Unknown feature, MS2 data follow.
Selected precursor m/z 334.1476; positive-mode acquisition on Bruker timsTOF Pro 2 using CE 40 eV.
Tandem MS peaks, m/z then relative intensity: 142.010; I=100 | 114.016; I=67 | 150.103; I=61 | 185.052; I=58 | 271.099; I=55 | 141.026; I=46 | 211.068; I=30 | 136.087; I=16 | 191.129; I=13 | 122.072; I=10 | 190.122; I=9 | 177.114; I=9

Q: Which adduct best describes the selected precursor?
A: [M+H]+
Q: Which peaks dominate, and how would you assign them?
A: 271.099 C14H12FN4O+, 185.052 C8H7F2N2O+, 150.103 C8H12N3+, 142.010 C6H2F2NO+, 114.016 C5H2F2N+
Q: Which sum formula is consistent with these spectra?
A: C16H17F2N5O
Q: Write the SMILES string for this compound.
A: O=C(c1ncc(F)cc1F)N1CCN(c2cc(C3CC3)n[nH]2)CC1
